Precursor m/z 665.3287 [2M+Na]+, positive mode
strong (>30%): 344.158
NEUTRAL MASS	321.1689
FORMULA	C16H23N3O4
FRAGMENTS	344.158 C16H23N3NaO4+
INSTRUMENT	Bruker timsTOF Pro 2
COLLISION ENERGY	40 eV
CCS	253.0
